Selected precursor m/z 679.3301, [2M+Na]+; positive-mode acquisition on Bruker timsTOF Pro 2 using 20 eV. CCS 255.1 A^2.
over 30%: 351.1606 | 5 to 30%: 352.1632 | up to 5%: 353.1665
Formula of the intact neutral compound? C18H21FN4O.
